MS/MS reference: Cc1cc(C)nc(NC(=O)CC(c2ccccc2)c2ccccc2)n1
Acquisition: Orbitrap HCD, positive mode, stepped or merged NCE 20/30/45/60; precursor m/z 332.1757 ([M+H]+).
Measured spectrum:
mass=124.087, h=100.0, ann=C6H10N3+ | mass=125.071, h=3.8 | mass=152.062, h=7.1 | mass=165.070, h=6.8, ann=C13H9+ | mass=167.086, h=34.5, ann=C13H11+ | mass=195.080, h=37.1 | mass=332.174, h=75.9, ann=C21H22N3O+.
